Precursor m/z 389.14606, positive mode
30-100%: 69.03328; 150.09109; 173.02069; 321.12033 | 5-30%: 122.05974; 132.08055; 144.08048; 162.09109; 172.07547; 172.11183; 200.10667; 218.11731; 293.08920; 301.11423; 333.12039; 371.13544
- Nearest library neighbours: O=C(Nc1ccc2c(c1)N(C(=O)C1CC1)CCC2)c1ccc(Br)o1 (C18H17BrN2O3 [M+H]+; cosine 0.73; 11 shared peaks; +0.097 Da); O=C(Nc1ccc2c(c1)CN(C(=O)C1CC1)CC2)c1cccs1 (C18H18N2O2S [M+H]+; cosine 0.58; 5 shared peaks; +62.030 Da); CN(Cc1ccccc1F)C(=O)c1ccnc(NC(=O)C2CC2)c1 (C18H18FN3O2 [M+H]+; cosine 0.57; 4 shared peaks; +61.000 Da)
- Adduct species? [M+H]+
- Based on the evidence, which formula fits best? C21H19F3N2O2
- Which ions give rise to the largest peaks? 321.12033 C20H15F2N2+; 301.11423 C17H15F2N2O+; 293.08920 C15H12F3N2O+; 173.02069 C8H4F3O+; 172.11183 C12H14N+; 162.09109 C10H12NO+; 132.08055 C9H10N+; 69.03328 C4H5O+
- Deduced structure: O=C(Nc1ccc2c(c1)N(C(=O)C1CC1)CCC2)c1ccc(C(F)(F)F)cc1
- Instrument: Orbitrap ID-X
- Energy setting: NCE 45%
